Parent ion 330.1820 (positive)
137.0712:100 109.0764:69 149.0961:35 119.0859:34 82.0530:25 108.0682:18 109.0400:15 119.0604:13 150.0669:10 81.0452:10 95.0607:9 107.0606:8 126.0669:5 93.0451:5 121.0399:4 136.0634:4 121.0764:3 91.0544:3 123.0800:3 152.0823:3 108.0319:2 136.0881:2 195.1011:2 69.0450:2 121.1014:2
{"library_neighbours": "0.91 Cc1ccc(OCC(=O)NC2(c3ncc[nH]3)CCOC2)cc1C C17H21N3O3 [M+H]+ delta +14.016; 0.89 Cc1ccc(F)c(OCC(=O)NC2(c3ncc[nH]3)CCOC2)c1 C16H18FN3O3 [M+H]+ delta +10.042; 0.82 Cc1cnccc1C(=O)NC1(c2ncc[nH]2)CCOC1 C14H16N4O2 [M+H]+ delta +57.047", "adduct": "[M+H]+", "neutral_mass": "329.1739", "candidate_formulas": "C18H23N3O3 (+2.4 ppm), C15H30ClF2NS (-2.5 ppm), C16H28NO4P (-2.6 ppm), C17H28ClNO3 (-3.2 ppm); 36 CHNOPSFCl formulas within 10 ppm", "formula": "C18H23N3O3", "smiles": "Cc1cc(C)c(OCC(=O)NC2(c3ncc[nH]3)CCOC2)c(C)c1", "instrument": "Bruker timsTOF Pro 2", "collision_energy": "40 eV", "ccs": "183.7"}
